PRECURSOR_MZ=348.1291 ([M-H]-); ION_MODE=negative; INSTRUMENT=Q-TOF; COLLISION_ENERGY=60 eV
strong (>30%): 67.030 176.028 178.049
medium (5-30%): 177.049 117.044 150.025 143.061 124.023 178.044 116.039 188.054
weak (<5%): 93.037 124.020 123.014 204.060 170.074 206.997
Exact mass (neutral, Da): 349.1361
Any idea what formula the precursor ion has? C19H18N5S-
Which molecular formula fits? C19H19N5S
Enter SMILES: Cc1sc2ncnc(NC(C)c3cccc(-n4cccn4)c3)c2c1C
Compound: 5,6-dimethyl-N-{1-[3-(1H-pyrazol-1-yl)phenyl]ethyl}thieno[2,3-d]pyrimidin-4-amine
